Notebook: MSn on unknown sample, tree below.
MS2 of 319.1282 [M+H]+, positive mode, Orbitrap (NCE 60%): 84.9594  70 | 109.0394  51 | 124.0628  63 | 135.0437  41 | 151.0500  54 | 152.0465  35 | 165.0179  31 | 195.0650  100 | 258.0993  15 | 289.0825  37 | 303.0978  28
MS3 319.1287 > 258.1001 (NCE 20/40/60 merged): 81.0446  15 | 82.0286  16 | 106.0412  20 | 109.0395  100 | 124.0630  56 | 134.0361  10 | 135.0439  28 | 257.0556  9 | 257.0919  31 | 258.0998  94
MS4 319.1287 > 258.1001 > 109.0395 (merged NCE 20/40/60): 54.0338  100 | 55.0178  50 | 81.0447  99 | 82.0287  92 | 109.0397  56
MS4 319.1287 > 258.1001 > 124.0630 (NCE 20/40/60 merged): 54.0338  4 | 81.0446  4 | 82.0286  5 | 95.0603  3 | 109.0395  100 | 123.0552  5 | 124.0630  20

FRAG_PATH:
C16H19N2O5+ -(C2H5O2)-> C14H14N2O3+ -(C9H9O2)-> C5H5N2O+
C16H19N2O5+ -(C2H5O2)-> C14H14N2O3+ -(C8H6O2)-> C6H8N2O+
Question: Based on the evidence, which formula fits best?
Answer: C16H18N2O5
Question: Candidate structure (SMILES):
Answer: COc1ccc(NC(=O)c2cc(OC)c(OC)c(OC)c2)cn1
